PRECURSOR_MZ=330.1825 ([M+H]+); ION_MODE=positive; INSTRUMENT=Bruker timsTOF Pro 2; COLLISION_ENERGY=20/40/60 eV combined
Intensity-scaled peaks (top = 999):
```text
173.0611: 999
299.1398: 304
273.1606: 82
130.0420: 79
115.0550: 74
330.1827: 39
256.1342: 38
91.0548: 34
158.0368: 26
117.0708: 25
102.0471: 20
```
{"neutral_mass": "329.1739", "precursor_ion": "C18H24N3O3+", "fragments": "299.1398 C17H19N2O3+, 273.1606 C16H21N2O2+, 256.1342 C16H18NO2+, 173.0611 C11H9O2+, 115.0550 C9H7+", "neutral_losses": "CH5N (methylamine) to 299.1398", "formula": "C18H23N3O3", "rdbe": "9", "smiles": "CCc1ccc2occ(C(=O)N3CCC(NC(=O)NC)CC3)c2c1", "name": "1-[1-(5-ethyl-1-benzofuran-3-carbonyl)piperidin-4-yl]-3-methylurea"}
